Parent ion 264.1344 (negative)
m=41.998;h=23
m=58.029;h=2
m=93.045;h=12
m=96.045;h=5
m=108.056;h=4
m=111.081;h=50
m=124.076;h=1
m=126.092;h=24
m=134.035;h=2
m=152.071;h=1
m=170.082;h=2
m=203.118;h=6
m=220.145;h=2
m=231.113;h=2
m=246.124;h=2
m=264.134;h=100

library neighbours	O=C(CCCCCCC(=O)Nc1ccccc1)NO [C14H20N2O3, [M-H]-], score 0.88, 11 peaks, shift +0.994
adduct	[M-H]-
formula	C13H19N3O3
fragments	126.092 C7H12NO-; 111.081 C7H11O-; 41.998 CNO-
name	pyroxamide
smiles	O=C(CCCCCCC(=O)Nc1cccnc1)NO
instrument	Orbitrap ID-X
collision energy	NCE 20
